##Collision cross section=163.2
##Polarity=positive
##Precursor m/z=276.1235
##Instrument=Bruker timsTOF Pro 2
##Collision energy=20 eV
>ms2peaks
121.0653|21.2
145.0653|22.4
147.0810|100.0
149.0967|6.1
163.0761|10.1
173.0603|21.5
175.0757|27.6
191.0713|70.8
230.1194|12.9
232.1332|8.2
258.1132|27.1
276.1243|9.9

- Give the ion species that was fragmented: [M+H]+
- Formula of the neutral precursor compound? C15H17NO4
- Which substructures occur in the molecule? carboxylic acid; lactam; methoxy; benzene ring
- Proposed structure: COc1ccc(C2C(C(=O)O)CC(=O)N2C2CC2)cc1
